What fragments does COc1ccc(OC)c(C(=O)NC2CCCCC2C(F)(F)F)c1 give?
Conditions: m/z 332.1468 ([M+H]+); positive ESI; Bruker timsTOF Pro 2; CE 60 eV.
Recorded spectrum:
#|m/z (Th)|int|Ion
1|122.0367|999|C7H6O2+
2|77.0387|930|C6H5+
3|107.0130|532|
4|165.0552|433|C9H9O3+
5|92.0258|418|C6H4O+
6|150.0317|418|
7|107.0496|319|C7H7O+
8|79.0178|236|C5H3O+
9|94.0415|208|C6H6O+
10|109.0651|105|C7H9O+
11|79.0543|104|C6H7+
12|109.0451|97|C7H6F+
13|135.0076|87|
14|111.0608|62|C7H8F+
15|91.0542|50|C7H7+
16|109.0286|41|
17|124.0500|37|C5H7F3+
18|105.0339|28|C7H5O+
19|81.0700|27|C6H9+
20|95.0293|25|
CCS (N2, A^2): 170.6
